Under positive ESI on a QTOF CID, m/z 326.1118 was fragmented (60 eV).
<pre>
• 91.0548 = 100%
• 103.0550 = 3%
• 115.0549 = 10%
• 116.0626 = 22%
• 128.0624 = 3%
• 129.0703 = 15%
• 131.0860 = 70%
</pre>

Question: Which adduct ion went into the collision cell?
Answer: [M+H]+
Question: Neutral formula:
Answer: C15H14F3N3O2
Question: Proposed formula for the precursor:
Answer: C15H15F3N3O2+
Question: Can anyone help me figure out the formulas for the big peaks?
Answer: 131.0860 C10H11+, 129.0703 C10H9+
Question: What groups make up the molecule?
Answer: amide, benzene ring, trifluoromethyl
Question: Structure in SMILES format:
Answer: O=C(NCc1nc(C(F)(F)F)no1)C1CCCc2ccccc21
